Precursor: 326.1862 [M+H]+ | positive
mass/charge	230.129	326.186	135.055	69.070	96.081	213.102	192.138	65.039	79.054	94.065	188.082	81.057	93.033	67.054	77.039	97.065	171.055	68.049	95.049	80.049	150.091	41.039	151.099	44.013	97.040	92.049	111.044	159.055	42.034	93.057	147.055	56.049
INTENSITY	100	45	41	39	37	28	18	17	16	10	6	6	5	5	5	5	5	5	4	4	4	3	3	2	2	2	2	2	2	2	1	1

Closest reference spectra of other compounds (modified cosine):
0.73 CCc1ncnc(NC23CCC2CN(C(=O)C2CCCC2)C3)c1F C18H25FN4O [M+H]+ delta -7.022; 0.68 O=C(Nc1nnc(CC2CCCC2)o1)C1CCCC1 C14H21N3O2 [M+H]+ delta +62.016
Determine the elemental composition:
C19H23N3O2
In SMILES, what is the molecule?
O=C(C1CCCC1)N1CC2CCC2(Nc2nc3ccccc3o2)C1
Instrument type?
Orbitrap ID-X, MSn scans merged into one pseudo-MS2
Collision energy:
merged NCE 20/30/40/60
